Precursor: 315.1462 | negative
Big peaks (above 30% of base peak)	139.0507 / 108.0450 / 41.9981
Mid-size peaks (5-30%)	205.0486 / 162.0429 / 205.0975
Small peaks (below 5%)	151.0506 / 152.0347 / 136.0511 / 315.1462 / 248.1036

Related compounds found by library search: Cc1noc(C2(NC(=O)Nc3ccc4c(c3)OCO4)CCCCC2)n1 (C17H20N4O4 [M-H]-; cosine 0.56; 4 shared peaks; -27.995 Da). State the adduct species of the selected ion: [M-H]-. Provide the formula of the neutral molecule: C16H20N4O3. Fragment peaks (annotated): 205.0975 C11H13N2O2-; 162.0429 C8H6N2O2-; 139.0507 C6H7N2O2-; 108.0450 C6H6NO-; 41.9981 CNO-. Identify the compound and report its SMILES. CC(C)C(NC(=O)c1cccc(=O)n1C)c1nc(C2CC2)no1. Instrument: Orbitrap ID-X. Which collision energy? 30% (normalized).
